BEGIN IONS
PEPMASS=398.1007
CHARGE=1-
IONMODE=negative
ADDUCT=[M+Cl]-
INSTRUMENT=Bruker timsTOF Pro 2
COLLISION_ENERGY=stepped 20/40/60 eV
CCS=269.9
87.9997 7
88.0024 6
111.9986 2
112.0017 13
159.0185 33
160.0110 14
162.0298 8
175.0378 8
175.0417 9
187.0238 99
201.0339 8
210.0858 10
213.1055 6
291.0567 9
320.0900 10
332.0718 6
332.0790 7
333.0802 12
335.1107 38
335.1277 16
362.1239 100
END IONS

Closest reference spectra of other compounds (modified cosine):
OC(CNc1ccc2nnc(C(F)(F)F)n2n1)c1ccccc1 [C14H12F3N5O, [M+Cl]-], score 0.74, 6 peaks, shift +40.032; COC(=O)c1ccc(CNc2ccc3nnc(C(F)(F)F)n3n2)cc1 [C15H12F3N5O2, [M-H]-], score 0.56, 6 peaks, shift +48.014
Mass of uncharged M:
363.1307
Formula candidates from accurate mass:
C17H16F3N5O (+1.7 ppm), C9H23F2N7O2S2 (-2.7 ppm), C20H15F2N5 (+4.8 ppm), C12H23ClN7O2P (-7.3 ppm); 85 CHNOPSFCl formulas within 10 ppm
What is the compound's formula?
C17H16F3N5O
Identify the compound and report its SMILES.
FC(F)(F)c1nnc2ccc(NC3CC3c3cccc(OCC)c3)nn12
